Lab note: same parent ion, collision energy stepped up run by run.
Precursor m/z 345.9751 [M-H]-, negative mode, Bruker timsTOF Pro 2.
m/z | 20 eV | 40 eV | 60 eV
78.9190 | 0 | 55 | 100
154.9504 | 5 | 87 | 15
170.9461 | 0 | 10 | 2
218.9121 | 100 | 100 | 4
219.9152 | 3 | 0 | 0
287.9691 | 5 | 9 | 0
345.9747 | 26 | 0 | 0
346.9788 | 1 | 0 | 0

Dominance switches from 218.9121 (C6H4BrO2S-) to 78.9190 (Br-) across the collision energy range.
Question: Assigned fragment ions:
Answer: 218.9121 C6H4BrO2S-; 154.9504 C6H4Br-; 78.9190 Br-
Question: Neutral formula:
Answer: C12H14BrNO4S
Question: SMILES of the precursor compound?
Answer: O=C(O)CN(CC1CC1)S(=O)(=O)c1ccc(Br)cc1
